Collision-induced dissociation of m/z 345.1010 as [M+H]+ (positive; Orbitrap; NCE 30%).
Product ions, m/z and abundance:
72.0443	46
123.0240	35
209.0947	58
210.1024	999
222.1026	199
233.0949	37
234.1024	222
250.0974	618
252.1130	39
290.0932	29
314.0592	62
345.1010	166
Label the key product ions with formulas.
314.0592 C15H12N3O3S+; 250.0974 C15H12N3O+; 234.1024 C15H12N3+; 222.1026 C14H12N3+; 210.1024 C13H12N3+
Neutral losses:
CH5N (methylamine) to 314.0592
Which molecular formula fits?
C16H16N4O3S
Does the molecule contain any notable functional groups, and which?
amide; sulfonamide; benzene ring; pyrazole
Structure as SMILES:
CNS(=O)(=O)CC(=O)Nc1ccc(-n2ncc3ccccc32)cc1
